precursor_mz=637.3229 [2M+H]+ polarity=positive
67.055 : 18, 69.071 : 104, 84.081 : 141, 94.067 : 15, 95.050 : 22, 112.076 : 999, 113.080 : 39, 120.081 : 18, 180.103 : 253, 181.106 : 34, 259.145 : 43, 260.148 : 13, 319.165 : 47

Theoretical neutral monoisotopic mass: 318.1580. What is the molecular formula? C17H22N2O4. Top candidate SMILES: COC(=O)C(C)c1ccc(NC(=O)C2CCCCC(=O)N2)cc1. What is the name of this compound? methyl 2-[4-(7-oxoazepane-2-amido)phenyl]propanoate. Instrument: Bruker timsTOF Pro 2. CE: 60 eV. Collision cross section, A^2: 247.3.
